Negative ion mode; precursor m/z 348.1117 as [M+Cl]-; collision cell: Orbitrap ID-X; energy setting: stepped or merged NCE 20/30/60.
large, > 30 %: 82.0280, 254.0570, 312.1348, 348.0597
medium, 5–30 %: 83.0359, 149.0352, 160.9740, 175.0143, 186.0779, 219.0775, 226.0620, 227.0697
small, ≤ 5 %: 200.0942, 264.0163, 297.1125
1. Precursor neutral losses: ClH (hydrogen chloride) to 312.1348
2. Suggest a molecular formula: C17H19N3O3
3. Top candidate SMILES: COc1cc(NC(=O)c2cccnc2)ccc1NC(=O)C(C)C
